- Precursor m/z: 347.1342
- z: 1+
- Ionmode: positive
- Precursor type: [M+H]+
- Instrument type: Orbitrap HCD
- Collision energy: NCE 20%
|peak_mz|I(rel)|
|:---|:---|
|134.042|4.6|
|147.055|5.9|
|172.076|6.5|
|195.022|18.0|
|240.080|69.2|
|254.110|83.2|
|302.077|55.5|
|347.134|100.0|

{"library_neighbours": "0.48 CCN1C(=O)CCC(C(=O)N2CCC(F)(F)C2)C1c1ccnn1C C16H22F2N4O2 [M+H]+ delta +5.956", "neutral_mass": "346.1275", "formula": "C14H20F2N4O2S", "fragments": "302.077 C12H14F2N3O2S+; 240.080 C10H14N3O2S+; 195.022 C8H7N2O2S+; 147.055 C8H7N2O+; 134.042 C5H6F2NO+", "neutral_losses": "C2H7N (dimethylamine or ethylamine) to 302.077", "rdbe": "6", "smiles": "C1CN(C(=O)Nc2ccc(S(=O)(=NC)N(C)C)cc2)CC1(F)F"}
